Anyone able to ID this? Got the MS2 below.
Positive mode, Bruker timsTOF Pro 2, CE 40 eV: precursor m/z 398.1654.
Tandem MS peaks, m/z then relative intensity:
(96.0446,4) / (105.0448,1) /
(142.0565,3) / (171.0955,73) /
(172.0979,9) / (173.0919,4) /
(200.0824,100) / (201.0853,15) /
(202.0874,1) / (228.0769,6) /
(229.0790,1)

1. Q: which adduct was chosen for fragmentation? [M+H]+
2. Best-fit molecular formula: C20H23N5O2S
3. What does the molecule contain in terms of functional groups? amide; pyridine; thiazole; pyrimidine
4. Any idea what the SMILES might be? CCCc1nc(NC(=O)Cc2c(C)nc(-c3cccnc3)[nH]c2=O)sc1CC
